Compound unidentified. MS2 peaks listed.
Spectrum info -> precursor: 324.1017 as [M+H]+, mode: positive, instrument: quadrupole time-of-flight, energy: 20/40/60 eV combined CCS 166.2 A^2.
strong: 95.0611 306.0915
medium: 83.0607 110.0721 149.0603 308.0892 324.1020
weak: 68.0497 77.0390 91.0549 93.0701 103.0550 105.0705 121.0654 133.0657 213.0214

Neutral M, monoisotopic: 323.0940. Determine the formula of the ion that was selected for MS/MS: C14H18N3O4S+. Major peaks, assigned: 306.0915 C14H16N3O3S+; 149.0603 C9H9O2+; 110.0721 C5H8N3+; 95.0611 C5H7N2+; 83.0607 C4H7N2+. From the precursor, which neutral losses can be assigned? H2O (water) to 306.0915. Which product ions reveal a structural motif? 77.0390 = phenyl. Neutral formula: C14H17N3O4S. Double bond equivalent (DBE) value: 8. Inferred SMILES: O=C(O)c1cc(C)c(C)c(S(=O)(=O)NCc2cnn(C)c2)c1.
